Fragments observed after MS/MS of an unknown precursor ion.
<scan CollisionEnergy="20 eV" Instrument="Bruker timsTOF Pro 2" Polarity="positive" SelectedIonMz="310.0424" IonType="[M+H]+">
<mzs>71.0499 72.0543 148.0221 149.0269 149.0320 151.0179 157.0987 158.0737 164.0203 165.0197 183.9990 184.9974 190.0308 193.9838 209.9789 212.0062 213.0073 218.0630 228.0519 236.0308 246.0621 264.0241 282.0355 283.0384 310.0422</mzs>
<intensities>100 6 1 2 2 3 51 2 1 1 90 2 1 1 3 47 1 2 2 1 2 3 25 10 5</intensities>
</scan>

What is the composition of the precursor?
C13H13ClN3O2S+
From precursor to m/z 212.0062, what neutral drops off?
C5H6O2
Molecular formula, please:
C13H12ClN3O2S
rdbe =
9
Structure, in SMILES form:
O=C(Nc1cccc(-c2nnsc2Cl)c1)C1CCCO1
What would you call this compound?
N-[3-(5-chloro-1,2,3-thiadiazol-4-yl)phenyl]oxolane-2-carboxamide
